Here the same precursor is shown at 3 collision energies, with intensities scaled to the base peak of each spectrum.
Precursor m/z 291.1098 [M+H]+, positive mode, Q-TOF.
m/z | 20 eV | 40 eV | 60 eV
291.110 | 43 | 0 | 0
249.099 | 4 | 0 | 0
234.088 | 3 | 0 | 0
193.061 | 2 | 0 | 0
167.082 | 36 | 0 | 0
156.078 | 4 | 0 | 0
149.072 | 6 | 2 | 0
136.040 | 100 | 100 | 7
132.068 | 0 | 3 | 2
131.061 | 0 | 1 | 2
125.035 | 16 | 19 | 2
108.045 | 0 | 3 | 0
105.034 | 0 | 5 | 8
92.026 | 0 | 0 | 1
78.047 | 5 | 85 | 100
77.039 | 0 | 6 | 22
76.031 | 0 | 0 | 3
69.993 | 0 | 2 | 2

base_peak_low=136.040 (C7H6NO2+); base_peak_high=78.047 (C6H6+)
1. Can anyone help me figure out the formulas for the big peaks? 167.082 C8H11N2O2+; 136.040 C7H6NO2+; 125.035 C5H5N2O2+; 78.047 C6H6+; 77.039 C6H5+
2. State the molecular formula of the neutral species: C13H14N4O4
3. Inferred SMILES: Cc1cc(NC(=O)N(C)Cc2ccccc2[N+](=O)[O-])no1
